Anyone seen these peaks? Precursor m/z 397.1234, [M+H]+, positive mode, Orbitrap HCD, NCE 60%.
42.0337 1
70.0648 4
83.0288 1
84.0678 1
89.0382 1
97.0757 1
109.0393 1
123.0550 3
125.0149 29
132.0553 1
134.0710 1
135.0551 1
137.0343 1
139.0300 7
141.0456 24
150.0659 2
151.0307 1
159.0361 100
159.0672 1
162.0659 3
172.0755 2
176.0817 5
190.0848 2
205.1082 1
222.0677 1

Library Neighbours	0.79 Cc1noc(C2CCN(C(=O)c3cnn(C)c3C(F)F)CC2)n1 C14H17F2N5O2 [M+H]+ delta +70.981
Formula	C18H19ClF2N4O2
Rdbe	10
Smiles	Cn1cc(C(=O)N2CCN(C(=O)Cc3ccc(Cl)cc3)CC2)c(C(F)F)n1
